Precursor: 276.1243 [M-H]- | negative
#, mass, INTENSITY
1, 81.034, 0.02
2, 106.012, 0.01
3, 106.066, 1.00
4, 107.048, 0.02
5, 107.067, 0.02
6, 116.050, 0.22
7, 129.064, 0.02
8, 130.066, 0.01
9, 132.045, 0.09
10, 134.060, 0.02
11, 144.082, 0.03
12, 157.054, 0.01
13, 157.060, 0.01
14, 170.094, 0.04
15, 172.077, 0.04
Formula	C15H19NO4
Fragments	132.045 C8H6NO-, 116.050 C8H6N-, 106.066 C7H8N-
Rdbe	7
Smiles	CC1CC(C)C(C(=O)Nc2ccccc2CC(=O)O)O1
Instrument	Bruker timsTOF Pro 2
Collision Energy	60 eV
Ccs	245.7
